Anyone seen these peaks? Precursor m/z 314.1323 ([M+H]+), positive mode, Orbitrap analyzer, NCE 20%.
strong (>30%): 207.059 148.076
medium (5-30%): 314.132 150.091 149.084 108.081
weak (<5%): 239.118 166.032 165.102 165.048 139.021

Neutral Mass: 313.1249
Formula: C17H19N3OS
Rdbe: 10
Smiles: COc1ccc(C(C)=NNC(=S)Nc2cccc(C)c2)cc1
